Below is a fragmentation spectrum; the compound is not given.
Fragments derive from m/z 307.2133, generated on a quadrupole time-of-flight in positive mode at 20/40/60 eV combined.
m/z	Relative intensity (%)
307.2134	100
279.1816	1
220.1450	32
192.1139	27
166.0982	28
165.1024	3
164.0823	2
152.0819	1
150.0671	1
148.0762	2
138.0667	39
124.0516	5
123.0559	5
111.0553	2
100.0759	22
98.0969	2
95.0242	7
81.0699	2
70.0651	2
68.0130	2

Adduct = [M+H]+
Formula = C16H26N4O2
Smiles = c1nc(OCC)cc(N2CCCC(CN3CCOCC3)C2)n1
Name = 4-{[1-(6-ethoxypyrimidin-4-yl)piperidin-3-yl]methyl}morpholine
